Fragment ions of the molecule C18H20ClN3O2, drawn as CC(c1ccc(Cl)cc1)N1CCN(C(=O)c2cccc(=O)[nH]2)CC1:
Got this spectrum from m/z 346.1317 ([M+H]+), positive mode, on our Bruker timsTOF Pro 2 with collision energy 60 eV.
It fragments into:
165.0668:4; 139.0316:37; 122.0242:4; 121.0402:14; 103.0549:100;
102.0471:5; 94.0294:40; 77.0396:34
Collision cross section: 182.5
